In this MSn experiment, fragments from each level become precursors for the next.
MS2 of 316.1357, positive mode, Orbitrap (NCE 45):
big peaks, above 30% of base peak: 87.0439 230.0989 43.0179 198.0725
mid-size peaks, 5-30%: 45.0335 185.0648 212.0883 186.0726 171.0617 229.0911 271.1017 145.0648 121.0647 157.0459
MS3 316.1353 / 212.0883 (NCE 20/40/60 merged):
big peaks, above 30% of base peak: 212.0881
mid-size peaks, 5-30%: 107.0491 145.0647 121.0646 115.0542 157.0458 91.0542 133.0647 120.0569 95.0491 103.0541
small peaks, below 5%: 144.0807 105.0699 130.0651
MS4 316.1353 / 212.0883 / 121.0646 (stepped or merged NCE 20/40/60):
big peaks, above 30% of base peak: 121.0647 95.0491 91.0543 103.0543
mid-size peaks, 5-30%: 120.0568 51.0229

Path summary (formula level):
C15H20F2NO4+, minus C4H8O3 gives C11H12F2NO+, minus C3H3F2N gives C8H9O+
Adduct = [M+H]+
Formula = C15H19F2NO4
Smiles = O=C(O)CCCN1CCOC(c2ccc(OC(F)F)cc2)C1
